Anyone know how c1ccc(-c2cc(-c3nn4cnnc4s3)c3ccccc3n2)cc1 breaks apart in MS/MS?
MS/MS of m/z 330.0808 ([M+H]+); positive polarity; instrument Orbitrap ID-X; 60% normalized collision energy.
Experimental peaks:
mz,intensity,formula
177.0695,98,
190.0647,105,
203.0727,209,C15H9N+
204.0805,670,C15H10N+
217.0759,104,
229.0759,242,
231.0915,999,
242.0837,95,
244.0867,529,
249.0604,704,
261.0478,104,
274.0560,200,
